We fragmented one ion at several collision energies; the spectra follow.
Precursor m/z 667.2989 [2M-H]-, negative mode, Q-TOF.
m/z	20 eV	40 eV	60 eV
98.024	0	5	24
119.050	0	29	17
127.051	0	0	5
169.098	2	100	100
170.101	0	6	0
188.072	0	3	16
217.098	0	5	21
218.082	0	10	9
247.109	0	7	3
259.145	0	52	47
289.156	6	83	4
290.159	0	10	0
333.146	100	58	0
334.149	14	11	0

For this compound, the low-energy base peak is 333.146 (C17H21N2O5-) and the high-energy base peak is 169.098 (C8H13N2O2-).
- Can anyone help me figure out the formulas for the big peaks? 333.146 C17H21N2O5-; 289.156 C16H21N2O3-; 259.145 C15H19N2O2-; 217.098 C12H13N2O2-; 188.072 C11H10NO2-; 169.098 C8H13N2O2-; 119.050 C8H7O-; 98.024 C4H4NO2-
- What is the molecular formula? C17H22N2O5
- Connectivity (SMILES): COc1ccc(CNC(=O)C2CC(=O)N(C(C)C)C2)cc1C(=O)O
